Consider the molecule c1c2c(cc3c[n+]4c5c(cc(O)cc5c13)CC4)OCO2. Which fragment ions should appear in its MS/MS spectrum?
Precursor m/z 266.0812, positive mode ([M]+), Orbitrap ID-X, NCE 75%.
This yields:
tall, over 30%: [266.0814 / 208.0759]
medium, 5 to 30%: [240.0658 / 238.0867 / 236.0709 / 212.0709 / 210.0917 / 209.0839 / 207.0682 / 191.0731 / 180.0811 / 179.0732 / 167.0731 / 153.0700 / 152.0622]
short, up to 5%: [264.0659 / 237.0788 / 220.0761 / 190.0654 / 181.0649]
